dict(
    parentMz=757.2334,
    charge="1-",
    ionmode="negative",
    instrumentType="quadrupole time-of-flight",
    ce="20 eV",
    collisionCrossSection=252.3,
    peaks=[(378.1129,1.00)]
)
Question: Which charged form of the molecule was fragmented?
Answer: [2M-H]-
Question: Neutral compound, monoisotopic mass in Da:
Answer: 379.1202
Question: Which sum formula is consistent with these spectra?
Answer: C17H21N3O5S
Question: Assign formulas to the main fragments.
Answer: 378.1129 C17H20N3O5S-
